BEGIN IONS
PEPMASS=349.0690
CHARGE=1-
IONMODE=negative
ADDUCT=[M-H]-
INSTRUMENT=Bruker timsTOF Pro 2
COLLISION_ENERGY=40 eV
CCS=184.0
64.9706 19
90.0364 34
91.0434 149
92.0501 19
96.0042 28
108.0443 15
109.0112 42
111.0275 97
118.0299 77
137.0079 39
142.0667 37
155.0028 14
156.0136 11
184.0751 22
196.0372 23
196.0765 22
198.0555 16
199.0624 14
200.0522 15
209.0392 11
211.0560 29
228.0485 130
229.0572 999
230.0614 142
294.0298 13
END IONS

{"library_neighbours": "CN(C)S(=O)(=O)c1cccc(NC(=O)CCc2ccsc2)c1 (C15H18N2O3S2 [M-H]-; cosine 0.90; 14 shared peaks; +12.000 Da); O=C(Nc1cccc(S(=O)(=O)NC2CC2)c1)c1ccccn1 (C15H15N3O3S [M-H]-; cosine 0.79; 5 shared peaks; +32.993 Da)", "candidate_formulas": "C9H20Cl2N4O6 (+0.8 ppm), C16H18N2O3S2 (+1.1 ppm), C13H19O9P (-1.1 ppm), C16H16ClFN4S (-1.6 ppm), C11H16FN4O6P (-8.2 ppm); 127 CHNOPSFCl formulas within 10 ppm", "formula": "C16H18N2O3S2", "smiles": "O=C(CCc1ccsc1)Nc1cccc(S(=O)(=O)NC2CC2)c1"}
